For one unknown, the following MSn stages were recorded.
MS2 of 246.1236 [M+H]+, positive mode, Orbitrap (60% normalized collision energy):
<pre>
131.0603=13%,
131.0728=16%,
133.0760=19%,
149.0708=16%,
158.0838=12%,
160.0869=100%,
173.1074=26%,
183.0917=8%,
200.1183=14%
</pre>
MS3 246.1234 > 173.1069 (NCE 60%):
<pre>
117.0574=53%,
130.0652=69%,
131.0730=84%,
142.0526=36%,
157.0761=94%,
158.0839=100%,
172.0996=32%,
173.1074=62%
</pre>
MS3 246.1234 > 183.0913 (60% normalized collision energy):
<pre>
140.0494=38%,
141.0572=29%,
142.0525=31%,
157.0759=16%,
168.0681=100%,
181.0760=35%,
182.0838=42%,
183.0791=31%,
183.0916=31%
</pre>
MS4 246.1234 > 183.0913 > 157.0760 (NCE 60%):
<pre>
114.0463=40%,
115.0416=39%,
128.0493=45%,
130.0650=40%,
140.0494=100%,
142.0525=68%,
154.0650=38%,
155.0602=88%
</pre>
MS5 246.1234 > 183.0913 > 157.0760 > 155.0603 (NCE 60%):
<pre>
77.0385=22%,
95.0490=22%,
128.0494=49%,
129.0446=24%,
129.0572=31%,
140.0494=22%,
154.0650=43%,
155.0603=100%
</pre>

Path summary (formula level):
C13H16N3O2+ -(CH5NO2)-> C12H11N2+ -(C2H2)-> C10H9N2+ -(H2)-> C10H7N2+
Question: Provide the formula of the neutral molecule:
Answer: C13H15N3O2
Question: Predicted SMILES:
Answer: Cc1cc(C)c2c(C3CC3)nn(CC(=O)O)c2n1
